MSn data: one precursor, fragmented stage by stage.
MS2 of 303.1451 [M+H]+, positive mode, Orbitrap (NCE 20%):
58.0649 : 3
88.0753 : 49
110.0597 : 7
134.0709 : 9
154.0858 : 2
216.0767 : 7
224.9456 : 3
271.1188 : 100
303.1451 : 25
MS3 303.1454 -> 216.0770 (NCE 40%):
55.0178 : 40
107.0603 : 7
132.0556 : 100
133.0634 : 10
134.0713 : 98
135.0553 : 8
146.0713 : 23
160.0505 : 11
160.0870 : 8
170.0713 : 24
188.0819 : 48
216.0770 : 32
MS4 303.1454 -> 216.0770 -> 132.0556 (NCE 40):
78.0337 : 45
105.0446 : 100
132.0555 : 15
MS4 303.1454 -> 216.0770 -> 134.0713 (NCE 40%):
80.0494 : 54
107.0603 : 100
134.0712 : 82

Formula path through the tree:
C15H19N4O3+ -(C4H9NO)-> C11H10N3O2+ -(C4H4O2)-> C7H6N3+
C15H19N4O3+ -(C4H9NO)-> C11H10N3O2+ -(C4H2O2)-> C7H8N3+
1. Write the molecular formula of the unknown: C15H18N4O3
2. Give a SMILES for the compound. c12ccc(NC(=O)C3CC(=O)N(CCOC)C3)cc1cn[nH]2
